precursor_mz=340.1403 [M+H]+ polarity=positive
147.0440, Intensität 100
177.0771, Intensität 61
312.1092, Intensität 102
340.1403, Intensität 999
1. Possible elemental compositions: C15H19F2N5S (+0.3 ppm), C17H17N5O3 (-0.3 ppm), C10H22F4N3O3P (-1.4 ppm), C10H23ClN7O2P (-2.7 ppm); 23 CHNOPSFCl formulas within 5 ppm
2. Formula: C17H17N5O3
3. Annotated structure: C(C)(=O)c1ccc(C(=O)NCc2nnc3c(OCC)nccn23)cc1
4. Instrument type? Orbitrap ID-X
5. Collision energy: NCE 15%
